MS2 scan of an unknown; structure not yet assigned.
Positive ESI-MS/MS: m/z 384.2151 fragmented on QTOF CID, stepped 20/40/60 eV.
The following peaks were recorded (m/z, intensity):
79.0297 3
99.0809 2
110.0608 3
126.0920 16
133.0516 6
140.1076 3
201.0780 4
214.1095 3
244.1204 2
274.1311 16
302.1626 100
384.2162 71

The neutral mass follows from [M+H]+ as 384.2151 - 1.0073 = 383.2078 Da.
With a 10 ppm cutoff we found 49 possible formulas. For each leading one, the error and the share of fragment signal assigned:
C16H26FN7O3 -0.8 ppm, 100%
C17H30N5O3P -2.1 ppm, 98%
C19H25N7O2 +2.2 ppm, 100%
C19H33N3OS2 +3.4 ppm, 98%
Candidate C19H25N7O2 preferred (+2.2 ppm, RDBE 11); candidates such as C16H26FN7O3 achieve the same coverage only with more heteroatom kinds.
Main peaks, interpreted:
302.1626 C15H20N5O2+, loss of C4H6N2
274.1311 C13H16N5O2+, loss of C6H10N2
201.0780 C10H9N4O+, loss of C9H17N3O
140.1076 C8H14NO+, loss of C11H12N6O
133.0516 C6H5N4+, loss of C13H21N3O2
126.0920 C7H12NO+, loss of C12H14N6O
Everything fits COC1(c2nc(-c3cnccn3)no2)CCN(CCCn2ccnc2C)CC1, a C19H25N7O2 molecule.
